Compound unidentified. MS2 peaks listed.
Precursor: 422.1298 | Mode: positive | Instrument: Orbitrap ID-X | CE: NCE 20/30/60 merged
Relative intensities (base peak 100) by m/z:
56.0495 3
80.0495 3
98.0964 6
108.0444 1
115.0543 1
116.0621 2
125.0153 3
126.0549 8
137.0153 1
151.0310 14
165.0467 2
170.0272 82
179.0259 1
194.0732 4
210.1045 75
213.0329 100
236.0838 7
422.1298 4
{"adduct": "[M+H]+", "neutral_mass": "421.1227", "precursor_ion": "C20H25ClN3O3S+", "fragments": "236.0838 C13H15ClNO+; 213.0329 C8H9N2O3S+; 210.1045 C12H17ClN+; 194.0732 C11H13ClN+; 170.0272 C7H8NO2S+; 151.0310 C9H8Cl+; 98.0964 C6H12N+; 56.0495 C3H6N+", "diagnostic_ions": "125.0153 = chlorobenzyl", "formula": "C20H24ClN3O3S", "rdbe": "10", "groups": "urea, benzene ring, pyridine, piperidine, aryl chloride", "smiles": "CC1(c2ccc(Cl)cc2)CCN(C(=O)NCc2ncccc2S(C)(=O)=O)CC1"}
